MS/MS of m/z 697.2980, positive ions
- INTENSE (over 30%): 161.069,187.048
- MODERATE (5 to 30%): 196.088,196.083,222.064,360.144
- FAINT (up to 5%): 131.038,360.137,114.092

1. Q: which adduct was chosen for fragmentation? [2M+Na]+
2. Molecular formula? C18H19N5O2
3. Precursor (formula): C36H38N10NaO4+
4. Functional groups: urea, benzene ring, pyridine, pyrazole
5. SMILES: Cc1ccn(C)c(=O)c1NC(=O)Nc1ccn(Cc2ccccc2)n1
6. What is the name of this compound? 3-(1-benzyl-1H-pyrazol-3-yl)-1-(1,4-dimethyl-2-oxo-1,2-dihydropyridin-3-yl)urea
7. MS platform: Bruker timsTOF Pro 2
8. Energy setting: 60 eV
9. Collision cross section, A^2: 252.3
